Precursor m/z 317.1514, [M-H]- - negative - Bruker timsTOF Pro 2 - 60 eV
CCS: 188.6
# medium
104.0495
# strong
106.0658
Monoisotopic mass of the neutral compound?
318.1580
Formula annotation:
C17H22N2O4
State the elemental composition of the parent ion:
C17H21N2O4-
Determine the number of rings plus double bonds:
8
Structure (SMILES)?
Cc1ccc(NC(=O)CN2CCCCCCC2=O)cc1C(=O)O
What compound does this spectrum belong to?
2-methyl-5-[2-(2-oxoazocan-1-yl)acetamido]benzoic acid
